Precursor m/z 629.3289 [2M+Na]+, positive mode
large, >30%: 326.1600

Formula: C15H21N5O2
Instrument: Bruker timsTOF Pro 2
Collision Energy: 20 eV
Ccs: 239.7
